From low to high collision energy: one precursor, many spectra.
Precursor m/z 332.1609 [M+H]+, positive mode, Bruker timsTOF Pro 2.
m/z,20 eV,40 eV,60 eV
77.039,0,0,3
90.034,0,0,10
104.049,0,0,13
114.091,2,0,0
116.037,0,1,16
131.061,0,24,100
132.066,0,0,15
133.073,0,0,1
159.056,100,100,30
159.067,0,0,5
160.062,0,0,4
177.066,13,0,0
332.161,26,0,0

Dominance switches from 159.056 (C9H7N2O+) to 131.061 (C8H7N2+) across the collision energy range.
{"fragments": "159.056 C9H7N2O+; 131.061 C8H7N2+; 116.037 C7H4N2+; 104.049 C7H6N+; 90.034 C6H4N+", "formula": "C17H21N3O4", "smiles": "C1CCOC1CN(CCC(=O)O)C(=O)c1ccc2c(c1)ncn2C"}
